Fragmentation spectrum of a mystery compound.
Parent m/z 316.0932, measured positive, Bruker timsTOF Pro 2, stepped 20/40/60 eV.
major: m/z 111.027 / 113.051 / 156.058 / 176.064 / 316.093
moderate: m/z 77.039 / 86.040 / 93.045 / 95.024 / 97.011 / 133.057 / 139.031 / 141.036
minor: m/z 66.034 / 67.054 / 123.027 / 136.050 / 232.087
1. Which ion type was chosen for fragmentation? [M+H]+
2. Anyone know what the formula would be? C13H15F2N3O2S
3. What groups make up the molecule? amide; alcohol; thiophene; pyrazole
4. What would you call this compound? 1-(2,2-difluoroethyl)-N-[3-hydroxy-1-(thiophen-2-yl)propyl]-1H-pyrazole-5-carboxamide
5. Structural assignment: O=C(NC(CCO)c1cccs1)c1ccnn1CC(F)F
